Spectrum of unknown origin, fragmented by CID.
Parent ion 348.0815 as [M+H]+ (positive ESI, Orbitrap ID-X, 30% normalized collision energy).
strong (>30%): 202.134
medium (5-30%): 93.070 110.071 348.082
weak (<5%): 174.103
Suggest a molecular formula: C15H18BrN5
Molecular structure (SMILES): c1ncc(C)nc1N1C2CCC1CC(n1cc(Br)cn1)C2
